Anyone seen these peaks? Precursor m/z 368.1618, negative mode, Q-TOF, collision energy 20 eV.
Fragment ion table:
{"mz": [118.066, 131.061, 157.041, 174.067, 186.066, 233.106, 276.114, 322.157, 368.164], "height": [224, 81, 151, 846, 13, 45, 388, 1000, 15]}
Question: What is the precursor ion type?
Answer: [M+HCOO]-
Question: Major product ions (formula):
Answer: 322.157 C19H20N3O2-; 276.114 C17H14N3O-; 174.067 C9H8N3O-
Question: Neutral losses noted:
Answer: CH2O2 (formic acid from the adduct) to 322.157
Question: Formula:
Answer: C19H21N3O2
Question: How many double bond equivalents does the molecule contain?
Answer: 11
Question: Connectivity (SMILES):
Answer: CCOC(CNC(=O)NCc1cccc(C#N)c1)c1ccccc1
